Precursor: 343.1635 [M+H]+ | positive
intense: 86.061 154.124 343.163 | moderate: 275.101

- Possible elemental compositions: C17H21F3N2O2 (+2.1 ppm), C15H26N4OS2 (+4.2 ppm), C14H25F3N2O2S (-7.8 ppm), C23H19FN2 (+8.8 ppm); 57 CHNOPSFCl formulas within 10 ppm
- Which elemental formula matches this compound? C17H21F3N2O2
- Which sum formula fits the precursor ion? C17H22F3N2O2+
- Assign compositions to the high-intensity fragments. 275.101 C12H14F3N2O2+; 154.124 C9H16NO+; 86.061 C4H8NO+
- Top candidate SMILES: O=C(Nc1cccc(C(F)(F)F)c1)C1COCCN1C1CCCC1
- Which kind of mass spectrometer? Bruker timsTOF Pro 2
- CE: 20/40/60 eV combined
- Collision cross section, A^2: 181.9
